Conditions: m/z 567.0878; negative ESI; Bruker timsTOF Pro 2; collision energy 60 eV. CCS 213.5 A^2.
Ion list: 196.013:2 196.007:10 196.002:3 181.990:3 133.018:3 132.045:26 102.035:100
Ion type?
[2M-H]-
What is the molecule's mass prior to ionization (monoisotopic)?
284.0467
Formula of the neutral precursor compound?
C11H12N2O5S
Give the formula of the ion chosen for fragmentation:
C22H23N4O10S2-
Compound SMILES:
COc1cc(C#N)ccc1S(=O)(=O)N(C)CC(=O)O
